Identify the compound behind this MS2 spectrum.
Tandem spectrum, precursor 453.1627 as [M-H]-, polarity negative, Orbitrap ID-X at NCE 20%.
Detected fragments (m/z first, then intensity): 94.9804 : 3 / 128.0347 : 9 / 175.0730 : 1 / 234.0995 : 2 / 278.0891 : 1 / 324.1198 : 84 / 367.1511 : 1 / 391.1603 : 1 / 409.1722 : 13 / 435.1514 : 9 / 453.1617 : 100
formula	C20H22N8O5
smiles	O=C(NC(CCC(=O)O)C(=O)O)c1ccc(N(C)Cc2cnc3nc(N)nc(N)c3n2)cc1
name	methotrexate
